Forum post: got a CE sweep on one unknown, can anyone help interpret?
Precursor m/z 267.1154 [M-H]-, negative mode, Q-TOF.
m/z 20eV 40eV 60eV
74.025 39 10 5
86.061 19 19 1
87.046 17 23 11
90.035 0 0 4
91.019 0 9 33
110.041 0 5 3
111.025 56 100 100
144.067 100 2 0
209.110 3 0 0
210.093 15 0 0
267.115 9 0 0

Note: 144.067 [C6H10NO3-] is the top peak at low CE, replaced by 111.025 [C6H4FO-] once the energy is high.
fragments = 210.093 C11H13FNO2-; 144.067 C6H10NO3-; 111.025 C6H4FO-; 91.019 C6H3O-; 86.061 C4H8NO-; 74.025 C2H4NO2-
formula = C13H17FN2O3
name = 3-[2-(3-fluorophenoxy)acetamido]-2,2-dimethylpropanamide
smiles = CC(C)(CNC(=O)COc1cccc(F)c1)C(N)=O
